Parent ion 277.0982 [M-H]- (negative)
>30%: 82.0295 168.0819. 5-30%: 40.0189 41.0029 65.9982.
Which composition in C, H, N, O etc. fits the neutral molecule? C17H14N2O2
Fragment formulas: 168.0819 C12H10N-, 82.0295 C4H4NO-, 65.9982 C3NO-
Which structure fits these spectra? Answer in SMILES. c1cc(NC(=O)C(C#N)=C(C)O)ccc1-c1ccccc1
Name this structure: hDHODH-IN-1
MS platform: Orbitrap ID-X
Collision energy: 60% (normalized)
